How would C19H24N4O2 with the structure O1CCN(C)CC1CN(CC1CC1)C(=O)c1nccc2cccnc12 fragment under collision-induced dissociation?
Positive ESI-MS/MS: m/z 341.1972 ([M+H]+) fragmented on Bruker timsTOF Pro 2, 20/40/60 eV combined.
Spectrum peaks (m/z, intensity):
112.0765;44 (C6H10NO+)
114.0922;25 (C6H12NO+)
129.0456;60 (C8H5N2+)
131.0611;22 (C8H7N2+)
143.0608;8
159.0561;43 (C9H7N2O+)
287.1500;21 (C15H19N4O2+)
341.1975;100 (C19H25N4O2+)
Collision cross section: 177.3
